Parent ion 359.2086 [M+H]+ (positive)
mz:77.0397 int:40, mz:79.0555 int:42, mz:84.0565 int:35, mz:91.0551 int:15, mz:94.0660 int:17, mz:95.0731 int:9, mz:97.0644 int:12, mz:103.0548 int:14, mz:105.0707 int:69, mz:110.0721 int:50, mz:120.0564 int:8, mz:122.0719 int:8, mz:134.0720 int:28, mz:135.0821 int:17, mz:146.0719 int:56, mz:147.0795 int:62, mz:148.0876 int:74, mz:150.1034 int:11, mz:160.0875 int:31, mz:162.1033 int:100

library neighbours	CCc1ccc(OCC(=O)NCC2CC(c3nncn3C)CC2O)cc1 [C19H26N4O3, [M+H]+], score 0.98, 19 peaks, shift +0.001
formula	C19H26N4O3
fragments	162.1033 C9H12N3+; 148.0876 C8H10N3+; 147.0795 C10H11O+; 146.0719 C8H8N3+; 105.0707 C8H9+
groups	amide, alcohol, benzene ring
smiles	Cc1cc(C)cc(OCC(=O)NCC2CC(c3nncn3C)CC2O)c1
instrument	Bruker timsTOF Pro 2
collision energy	60 eV
ccs	195.9
